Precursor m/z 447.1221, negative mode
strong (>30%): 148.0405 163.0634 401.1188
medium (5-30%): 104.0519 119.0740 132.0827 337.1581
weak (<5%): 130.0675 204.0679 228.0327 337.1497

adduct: [M+HCOO]-
candidate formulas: C15H23ClN6O3S (-0.5 ppm), C20H22N2O5S (-2.6 ppm), C12H24Cl2F4N4O2 (+6.6 ppm), C11H18F4N8O2S (+7.3 ppm); 177 CHNOPSFCl formulas within 10 ppm
formula: C20H22N2O5S
rdbe: 11
name: 2-oxo-2-(1,2,3,4-tetrahydroquinolin-1-yl)ethyl 4-(ethylsulfamoyl)benzoate
smiles: CCNS(=O)(=O)c1ccc(C(=O)OCC(=O)N2CCCc3ccccc32)cc1
instrument: Bruker timsTOF Pro 2
collision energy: 20/40/60 eV combined
ccs: 196.9
